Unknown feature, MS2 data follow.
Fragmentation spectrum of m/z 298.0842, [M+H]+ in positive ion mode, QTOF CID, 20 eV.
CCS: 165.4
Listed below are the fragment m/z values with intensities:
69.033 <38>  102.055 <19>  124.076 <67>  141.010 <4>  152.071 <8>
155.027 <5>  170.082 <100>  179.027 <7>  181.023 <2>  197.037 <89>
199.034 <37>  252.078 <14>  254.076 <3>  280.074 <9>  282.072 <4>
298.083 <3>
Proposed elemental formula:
C14H16ClNO4
Proposed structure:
O=C(CCCOc1ccccc1Cl)NC1(C(=O)O)CC1
